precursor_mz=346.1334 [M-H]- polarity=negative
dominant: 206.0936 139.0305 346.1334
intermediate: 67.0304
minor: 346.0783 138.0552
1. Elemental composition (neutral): C18H22ClN3O2
2. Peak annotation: 206.0936 C10H12N3O2-; 138.0552 C7H8NO2-; 67.0304 C3H3N2-
3. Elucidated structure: Cc1ccc(CC(=O)NC2CC(Cn3cccn3)CC2O)c(Cl)c1
4. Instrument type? Bruker timsTOF Pro 2
5. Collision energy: stepped 20/40/60 eV
6. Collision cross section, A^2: 184.1
